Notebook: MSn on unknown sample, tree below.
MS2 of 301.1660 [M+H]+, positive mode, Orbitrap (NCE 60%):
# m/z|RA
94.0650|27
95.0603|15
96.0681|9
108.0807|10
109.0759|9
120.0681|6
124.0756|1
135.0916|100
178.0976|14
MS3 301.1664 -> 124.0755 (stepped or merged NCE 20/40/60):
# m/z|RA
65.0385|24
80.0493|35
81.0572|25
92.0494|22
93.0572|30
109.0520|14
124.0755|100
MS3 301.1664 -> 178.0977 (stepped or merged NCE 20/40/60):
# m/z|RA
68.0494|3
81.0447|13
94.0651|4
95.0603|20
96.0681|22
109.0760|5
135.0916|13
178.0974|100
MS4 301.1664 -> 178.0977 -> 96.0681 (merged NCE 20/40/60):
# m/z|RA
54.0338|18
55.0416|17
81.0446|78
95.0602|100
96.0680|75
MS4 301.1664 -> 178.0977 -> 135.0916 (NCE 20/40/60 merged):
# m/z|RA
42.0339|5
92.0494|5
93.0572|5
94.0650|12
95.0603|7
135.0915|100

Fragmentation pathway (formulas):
C16H21N4O2+ -(C9H11N3O)-> C7H10NO+
C16H21N4O2+ -(C7H9NO)-> C9H12N3O+ -(C4H4NO)-> C5H8N2+
C16H21N4O2+ -(C7H9NO)-> C9H12N3O+ -(CHNO)-> C8H11N2+
FORMULA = C16H20N4O2
SMILES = COc1cccc(NC(=O)NC2CCCc3nn(C)cc32)c1
